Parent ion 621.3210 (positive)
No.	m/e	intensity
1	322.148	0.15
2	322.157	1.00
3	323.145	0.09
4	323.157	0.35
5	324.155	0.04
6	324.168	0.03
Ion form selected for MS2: [2M+Na]+
Formula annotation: C14H25N3O2S
Which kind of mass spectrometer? Bruker timsTOF Pro 2
Which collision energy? 20 eV
CCS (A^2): 238.2
